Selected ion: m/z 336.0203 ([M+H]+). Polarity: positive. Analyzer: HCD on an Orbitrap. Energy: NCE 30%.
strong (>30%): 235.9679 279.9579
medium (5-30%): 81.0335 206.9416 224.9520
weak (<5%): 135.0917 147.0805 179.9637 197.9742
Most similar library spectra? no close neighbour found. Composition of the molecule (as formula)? C10H14IN3O2. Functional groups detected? carbamate, pyrazole. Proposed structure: CC(C)(C)OC(=O)N1Cc2[nH]nc(I)c2C1.
